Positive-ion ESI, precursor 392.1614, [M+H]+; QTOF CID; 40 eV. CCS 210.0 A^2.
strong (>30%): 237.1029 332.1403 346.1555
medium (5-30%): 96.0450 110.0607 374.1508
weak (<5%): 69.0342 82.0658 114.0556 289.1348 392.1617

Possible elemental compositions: C17H24F3N3O2S (0.0 ppm), C22H21N3O4 (+2.3 ppm), C23H22FN3S (+5.8 ppm), C14H28F2NO7P (-7.7 ppm), C11H22F4N7O2P (+8.3 ppm); 111 CHNOPSFCl formulas within 10 ppm. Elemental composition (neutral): C22H21N3O4. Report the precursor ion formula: C22H22N3O4+. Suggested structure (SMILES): Cc1cc(C=Cc2nc(C)c(CCC(=O)O)c(=O)[nH]2)ccc1Oc1cccnc1.
